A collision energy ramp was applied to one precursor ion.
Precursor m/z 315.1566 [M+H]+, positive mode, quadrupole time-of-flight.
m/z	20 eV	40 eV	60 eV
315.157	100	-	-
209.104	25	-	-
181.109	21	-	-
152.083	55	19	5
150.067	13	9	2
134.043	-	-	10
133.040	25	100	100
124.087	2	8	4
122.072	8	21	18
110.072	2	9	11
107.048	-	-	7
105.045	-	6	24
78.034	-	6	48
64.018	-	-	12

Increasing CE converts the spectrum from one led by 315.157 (C15H19N6O2+) to one led by 133.040 (C7H5N2O+).
{"fragments": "209.104 C9H13N4O2+; 181.109 C8H13N4O+; 152.083 C7H10N3O+; 150.067 C7H8N3O+; 133.040 C7H5N2O+; 122.072 C6H8N3+; 110.072 C5H8N3+; 105.045 C6H5N2+", "formula": "C15H18N6O2", "smiles": "CN(CC1OCCC1c1ncn[nH]1)C(=O)c1ccc(C#N)n1C", "name": "5-cyano-N,1-dimethyl-N-{[(2S,3S)-3-(1H-1,2,4-triazol-5-yl)oxolan-2-yl]methyl}-1H-pyrrole-2-carboxamide"}
